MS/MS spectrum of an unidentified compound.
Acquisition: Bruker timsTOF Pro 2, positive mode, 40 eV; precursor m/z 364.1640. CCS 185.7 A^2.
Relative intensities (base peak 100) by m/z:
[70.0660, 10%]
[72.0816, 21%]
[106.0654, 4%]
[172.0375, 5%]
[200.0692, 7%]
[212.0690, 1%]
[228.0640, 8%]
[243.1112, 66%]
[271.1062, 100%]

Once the [M+H]+ adduct is accounted for, M = 364.1640 - 1.0073 = 363.1567 Da.
Formula: C19H20F3N3O, +2.4 ppm, RDBE 10 (one of 67 candidates at 10 ppm).
MS2 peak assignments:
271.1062 C13H14F3N2O+, loss of C6H7N
243.1112 C12H14F3N2+, loss of C7H7NO
228.0640 C11H9F3NO+, loss of C8H12N2
200.0692 C10H9F3N+, loss of C9H12N2O
172.0375 C8H5F3N+, loss of C11H16N2O
72.0816 C4H10N+, loss of C15H11F3N2O
70.0660 C4H8N+, loss of C15H13F3N2O; pyrrolinium (proline/pyrrolidine immonium)
Fragments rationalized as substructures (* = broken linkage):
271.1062 *CN(C)C1CCN(c2ccc(C(F)(F)F)cc2)C1=O
228.0640 *C1CCN(c2ccc(C(F)(F)F)cc2)C1=O
172.0375 *CN(*)c1ccc(C(F)(F)F)cc1
Matched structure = 3-{methyl[2-(pyridin-2-yl)ethyl]amino}-1-[4-(trifluoromethyl)phenyl]pyrrolidin-2-one, C19H20F3N3O, CN(CCc1ccccn1)C1CCN(c2ccc(C(F)(F)F)cc2)C1=O
